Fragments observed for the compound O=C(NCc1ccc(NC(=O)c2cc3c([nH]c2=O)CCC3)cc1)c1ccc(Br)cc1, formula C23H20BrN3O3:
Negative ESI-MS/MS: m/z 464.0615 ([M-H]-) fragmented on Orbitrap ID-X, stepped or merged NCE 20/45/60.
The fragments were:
big peaks: 41.998 197.956 464.062. mid-size peaks: 89.024 253.098 265.099. small peaks: 134.061.
